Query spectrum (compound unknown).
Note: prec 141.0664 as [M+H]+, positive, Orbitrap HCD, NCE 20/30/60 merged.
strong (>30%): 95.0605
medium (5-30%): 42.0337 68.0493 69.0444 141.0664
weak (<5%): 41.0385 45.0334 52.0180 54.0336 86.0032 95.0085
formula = C6H8N2O2
groups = carboxylic acid, pyrazole
smiles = CC(C(=O)O)n1cccn1
name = 2-(1H-pyrazol-1-yl)propanoic acid
